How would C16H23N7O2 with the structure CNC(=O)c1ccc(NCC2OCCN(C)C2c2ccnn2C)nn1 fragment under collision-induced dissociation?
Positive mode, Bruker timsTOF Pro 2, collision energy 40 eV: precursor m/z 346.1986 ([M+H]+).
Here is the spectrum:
strong (>30%): 125.071 [C6H9N2O+] 165.078 [C7H9N4O+]
medium (5-30%): 86.061 [C4H8NO+] 112.076 [C6H10NO+] 271.131 [C13H15N6O+]
weak (<5%): 95.061 [C5H7N2+] 96.068 [C5H8N2+] 107.061 [C6H7N2+] 109.076 [C6H9N2+] 119.061 [C7H7N2+] 137.072 [C7H9N2O+] 182.129 [C9H16N3O+] 194.129 [C10H16N3O+]
Ion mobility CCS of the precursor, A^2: 185.2
